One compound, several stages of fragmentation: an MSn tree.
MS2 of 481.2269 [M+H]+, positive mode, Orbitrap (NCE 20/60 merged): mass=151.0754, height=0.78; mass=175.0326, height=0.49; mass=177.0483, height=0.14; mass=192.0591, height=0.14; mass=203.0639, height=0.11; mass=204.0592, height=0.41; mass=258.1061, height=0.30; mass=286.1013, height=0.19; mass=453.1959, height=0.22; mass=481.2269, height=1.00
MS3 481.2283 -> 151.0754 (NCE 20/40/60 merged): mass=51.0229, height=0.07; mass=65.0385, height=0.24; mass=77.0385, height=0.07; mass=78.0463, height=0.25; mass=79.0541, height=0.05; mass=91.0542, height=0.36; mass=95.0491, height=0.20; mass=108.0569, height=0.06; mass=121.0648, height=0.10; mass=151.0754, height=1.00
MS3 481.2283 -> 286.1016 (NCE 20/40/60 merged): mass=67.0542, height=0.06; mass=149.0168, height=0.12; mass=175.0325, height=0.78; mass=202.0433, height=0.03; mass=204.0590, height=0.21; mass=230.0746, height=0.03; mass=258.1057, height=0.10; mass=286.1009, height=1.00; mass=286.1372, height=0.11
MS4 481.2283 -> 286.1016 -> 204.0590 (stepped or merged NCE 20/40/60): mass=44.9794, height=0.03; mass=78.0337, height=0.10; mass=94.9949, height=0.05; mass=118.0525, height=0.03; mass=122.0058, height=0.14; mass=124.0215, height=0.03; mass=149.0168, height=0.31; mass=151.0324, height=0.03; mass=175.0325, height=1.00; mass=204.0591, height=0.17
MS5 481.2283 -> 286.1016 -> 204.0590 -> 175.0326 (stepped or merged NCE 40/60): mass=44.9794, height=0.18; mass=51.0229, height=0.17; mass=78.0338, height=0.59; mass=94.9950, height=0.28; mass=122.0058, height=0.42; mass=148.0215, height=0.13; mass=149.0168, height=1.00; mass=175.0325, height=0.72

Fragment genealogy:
C26H33N4O3S+ -(C17H22N4OS)-> C9H11O2+
C26H33N4O3S+ -(C11H17NO2)-> C15H16N3OS+ -(C5H6O)-> C10H10N3S+ -(CH3N)-> C9H7N2S+
formula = C26H32N4O3S
smiles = COc1cc(CNC(=O)C2CCN(c3nc(C4CCC4)nc4csc(C)c34)CC2)cc(OC)c1
name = 1-{2-CYCLOBUTYL-5-METHYLTHIENO[3,4-D]PYRIMIDIN-4-YL}-N-[(3,5-DIMETHOXYPHENYL)METHYL]PIPERIDINE-4-CARBOXAMIDE
